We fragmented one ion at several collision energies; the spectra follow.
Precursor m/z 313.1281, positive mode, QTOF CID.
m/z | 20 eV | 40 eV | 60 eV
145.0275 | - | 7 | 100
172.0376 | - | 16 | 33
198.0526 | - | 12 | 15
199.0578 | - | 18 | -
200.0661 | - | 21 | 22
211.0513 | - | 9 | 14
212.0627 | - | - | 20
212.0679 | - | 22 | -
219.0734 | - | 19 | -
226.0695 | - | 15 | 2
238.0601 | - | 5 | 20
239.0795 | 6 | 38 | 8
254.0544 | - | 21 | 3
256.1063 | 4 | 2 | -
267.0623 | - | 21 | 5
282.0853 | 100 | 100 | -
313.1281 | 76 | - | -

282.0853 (C13H11F3N3O+) dominates at low energy and 145.0275 (C7H4F3+) at high energy.
1. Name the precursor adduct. [M+H]+
2. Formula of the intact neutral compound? C14H15F3N4O
3. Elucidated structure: CCc1c(NC(=O)NC)cnn1-c1cccc(C(F)(F)F)c1
